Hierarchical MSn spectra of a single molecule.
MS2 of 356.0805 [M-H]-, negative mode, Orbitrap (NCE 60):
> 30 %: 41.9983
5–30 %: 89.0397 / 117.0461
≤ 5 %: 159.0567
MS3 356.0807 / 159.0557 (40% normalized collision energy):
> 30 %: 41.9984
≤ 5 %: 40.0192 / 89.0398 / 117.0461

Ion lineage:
C18H15ClN3O3-, minus C9H8ClNO2 gives C9H7N2O-
Based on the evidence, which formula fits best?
C18H16ClN3O3
Suggested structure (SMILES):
Clc1cc(OC)cc(C(=O)NCCc2nnc(-c3ccccc3)o2)c1
